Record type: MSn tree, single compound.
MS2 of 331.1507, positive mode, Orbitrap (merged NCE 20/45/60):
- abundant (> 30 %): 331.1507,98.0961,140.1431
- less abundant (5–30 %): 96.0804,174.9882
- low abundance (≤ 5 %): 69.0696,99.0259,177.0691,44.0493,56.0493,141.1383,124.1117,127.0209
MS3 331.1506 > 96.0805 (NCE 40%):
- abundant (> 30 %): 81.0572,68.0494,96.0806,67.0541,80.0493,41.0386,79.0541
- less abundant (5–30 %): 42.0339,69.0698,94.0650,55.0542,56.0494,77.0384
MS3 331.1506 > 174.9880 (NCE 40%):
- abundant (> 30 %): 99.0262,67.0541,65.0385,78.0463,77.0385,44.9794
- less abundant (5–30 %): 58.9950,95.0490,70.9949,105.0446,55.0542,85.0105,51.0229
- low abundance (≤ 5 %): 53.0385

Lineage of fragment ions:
C15H27N2O2S2+ -(C9H17NO2S2)-> C6H10N+
C15H27N2O2S2+ -(C9H20N2)-> C6H7O2S2+
{"adduct": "[M+H]+", "formula": "C15H26N2O2S2", "smiles": "CCc1ccc(S(=O)(=O)NCC2CCN(C(C)C)CC2)s1"}
